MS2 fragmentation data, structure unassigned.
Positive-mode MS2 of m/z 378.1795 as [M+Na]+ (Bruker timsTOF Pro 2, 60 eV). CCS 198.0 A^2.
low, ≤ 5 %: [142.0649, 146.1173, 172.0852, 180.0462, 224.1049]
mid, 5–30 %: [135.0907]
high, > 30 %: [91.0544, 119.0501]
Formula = C20H25N3O3
Smiles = Cc1ccc(C(=O)N2CCCCC2c2nnc(C3CCOCC3)o2)cc1
Name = 1-(4-methylbenzoyl)-2-[5-(oxan-4-yl)-1,3,4-oxadiazol-2-yl]piperidine
